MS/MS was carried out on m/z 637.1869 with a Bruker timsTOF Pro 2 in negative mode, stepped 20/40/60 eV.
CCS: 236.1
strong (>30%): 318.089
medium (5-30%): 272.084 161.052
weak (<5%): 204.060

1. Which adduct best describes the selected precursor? [2M-H]-
2. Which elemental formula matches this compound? C15H14FN3O4
3. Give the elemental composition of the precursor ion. C30H27F2N6O8-
4. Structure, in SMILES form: O=C(c1ccn(-c2ccc(F)cc2)n1)N1CCC(O)(C(=O)O)C1
5. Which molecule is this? 1-[1-(4-fluorophenyl)-1H-pyrazole-3-carbonyl]-3-hydroxypyrrolidine-3-carboxylic acid
